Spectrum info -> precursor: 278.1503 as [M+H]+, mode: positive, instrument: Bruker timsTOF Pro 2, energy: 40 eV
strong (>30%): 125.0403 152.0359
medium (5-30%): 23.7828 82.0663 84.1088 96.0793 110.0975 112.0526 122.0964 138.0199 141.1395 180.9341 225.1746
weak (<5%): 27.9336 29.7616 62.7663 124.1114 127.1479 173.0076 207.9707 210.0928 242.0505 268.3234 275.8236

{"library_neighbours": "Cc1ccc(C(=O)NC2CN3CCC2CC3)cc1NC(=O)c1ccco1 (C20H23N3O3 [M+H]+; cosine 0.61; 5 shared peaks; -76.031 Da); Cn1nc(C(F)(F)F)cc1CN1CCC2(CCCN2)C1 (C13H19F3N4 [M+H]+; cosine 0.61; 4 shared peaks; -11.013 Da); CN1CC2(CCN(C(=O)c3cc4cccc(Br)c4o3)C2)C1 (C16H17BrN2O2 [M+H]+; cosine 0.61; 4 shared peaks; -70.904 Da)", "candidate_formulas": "C14H19N3O3 (+1.4 ppm), C11H20FN3O4 (-2.7 ppm), C9H20ClN7O (+4.5 ppm), C14H22ClF2N (+7.7 ppm), C14H19F4N (-8.4 ppm); 11 CHNOPSFCl formulas within 10 ppm", "formula": "C14H19N3O3", "precursor_ion": "C14H20N3O3+", "fragments": "152.0359 C7H6NO3+; 110.0975 C7H12N+; 82.0663 C5H8N+", "rdbe": "7", "smiles": "COc1cc(=O)[nH]cc1C(=O)NC12CCCC1NCC2"}
